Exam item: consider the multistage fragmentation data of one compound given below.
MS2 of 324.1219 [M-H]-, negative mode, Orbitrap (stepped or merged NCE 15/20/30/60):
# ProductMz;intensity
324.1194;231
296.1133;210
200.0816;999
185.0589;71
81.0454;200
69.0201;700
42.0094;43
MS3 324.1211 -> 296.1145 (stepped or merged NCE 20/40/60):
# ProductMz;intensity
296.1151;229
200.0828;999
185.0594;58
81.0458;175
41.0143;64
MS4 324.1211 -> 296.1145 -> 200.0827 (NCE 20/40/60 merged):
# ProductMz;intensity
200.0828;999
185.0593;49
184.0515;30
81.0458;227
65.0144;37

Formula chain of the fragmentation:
C15H14N7O2- -(N2)-> C15H14N5O2- -(C4H4N2O)-> C11H10N3O-
What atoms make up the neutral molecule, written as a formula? C15H15N7O2. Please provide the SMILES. Cn1ccnc1C(=O)c1ccc(NC(=O)CCn2cnnn2)cc1.
